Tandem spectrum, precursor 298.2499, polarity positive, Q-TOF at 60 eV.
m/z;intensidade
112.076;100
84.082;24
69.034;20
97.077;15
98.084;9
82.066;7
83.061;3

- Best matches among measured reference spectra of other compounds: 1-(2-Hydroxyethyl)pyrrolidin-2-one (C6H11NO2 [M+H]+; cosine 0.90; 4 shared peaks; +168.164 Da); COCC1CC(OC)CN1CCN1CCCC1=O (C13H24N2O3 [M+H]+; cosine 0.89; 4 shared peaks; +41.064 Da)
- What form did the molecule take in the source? [M+H]+
- Anyone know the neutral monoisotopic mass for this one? 297.2416
- Elemental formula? C16H31N3O2
- how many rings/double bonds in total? 3
- Library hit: 1-{2-[4-(2-hydroxy-3,3-dimethylbutyl)piperazin-1-yl]ethyl}pyrrolidin-2-one
- Tentative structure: C1CCN(CCN2CCN(CC(O)C(C)(C)C)CC2)C1=O
